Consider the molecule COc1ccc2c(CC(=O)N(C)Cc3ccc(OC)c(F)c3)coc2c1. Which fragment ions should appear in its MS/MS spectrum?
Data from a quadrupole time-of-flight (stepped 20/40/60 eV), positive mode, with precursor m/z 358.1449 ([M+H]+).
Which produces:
77.0386:67[C6H5+] 96.0370:26[C6H5F+] 105.0339:50[C7H5O+] 109.0452:20[C7H6F+] 139.0560:999[C8H8FO+] 232.0973:41[C13H14NO3+] 358.1452:38[C20H21FNO4+]
